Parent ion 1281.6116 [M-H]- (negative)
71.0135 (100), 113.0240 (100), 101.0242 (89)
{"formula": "C60H98O29", "diagnostic_ions": "113.0240 = hexuronic-acid or hexose ring fragment", "class": "Prenol lipids / Terpene glycosides", "smiles": "CC1(C)CC2C3=CCC4C5(C)CCC(OC6OC(CO)C(O)C(OC7OC(CO)C(O)C(OC8OC(CO)C(O)C(OC9OC(COC%10OC(CO)C(O)C(O)C%10O)C(O)C(O)C9O)C8O)C7O)C6O)C(C)(C)C5CCC4(C)C3(C)CCC2(C(=O)O)CC1O", "instrument": "Orbitrap ID-X", "collision_energy": "NCE 20/45/60 merged"}
